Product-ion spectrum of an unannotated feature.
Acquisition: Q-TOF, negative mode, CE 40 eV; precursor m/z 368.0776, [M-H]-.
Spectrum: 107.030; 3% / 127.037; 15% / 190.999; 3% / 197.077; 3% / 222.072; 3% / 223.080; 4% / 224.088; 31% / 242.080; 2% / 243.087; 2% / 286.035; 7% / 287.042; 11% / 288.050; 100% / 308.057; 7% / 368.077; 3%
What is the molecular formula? C17H17F2NO4S. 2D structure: c1c(C)c(F)cc(F)c1S(=O)(=O)Nc1cc(COC(C)=O)ccc1C. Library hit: [3-(2,4-difluoro-5-methylbenzenesulfonamido)-4-methylphenyl]methyl acetate.
